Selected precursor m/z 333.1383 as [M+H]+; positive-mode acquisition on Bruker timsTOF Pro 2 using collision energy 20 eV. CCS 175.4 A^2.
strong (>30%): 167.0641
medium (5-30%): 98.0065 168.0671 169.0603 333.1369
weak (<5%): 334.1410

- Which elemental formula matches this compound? C16H20N4O2S
- Identity: N-{[4-({1-[(1,3-thiazol-4-yl)methyl]pyrrolidin-3-yl}oxy)pyridin-2-yl]methyl}acetamide
- Deduced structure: CC(=O)NCc1cc(OC2CCN(Cc3cscn3)C2)ccn1
